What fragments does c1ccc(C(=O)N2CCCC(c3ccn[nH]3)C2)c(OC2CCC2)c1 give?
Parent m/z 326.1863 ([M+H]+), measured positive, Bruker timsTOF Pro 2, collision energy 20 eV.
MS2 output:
[121.0291,8] <C7H5O2+>
[133.0292,2] <C8H5O2+>
[147.0812,6] <C10H11O+>
[152.1188,23] <C8H14N3+>
[175.0762,45] <C11H11O2+>
[178.0988,2] <C9H12N3O+>
[206.1659,8]
[272.1404,66] <C15H18N3O2+>
[326.1868,100] <C19H24N3O2+>
Ion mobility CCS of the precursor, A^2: 176.3
